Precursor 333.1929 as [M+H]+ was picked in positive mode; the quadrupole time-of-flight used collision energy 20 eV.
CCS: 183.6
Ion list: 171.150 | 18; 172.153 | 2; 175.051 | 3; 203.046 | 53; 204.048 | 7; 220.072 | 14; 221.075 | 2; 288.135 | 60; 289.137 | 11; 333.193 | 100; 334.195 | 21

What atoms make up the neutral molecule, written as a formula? C17H24N4O3
Structure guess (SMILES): CC(C)C(CNC(=O)Cn1[nH]c(=O)c2ccccc2c1=O)N(C)C
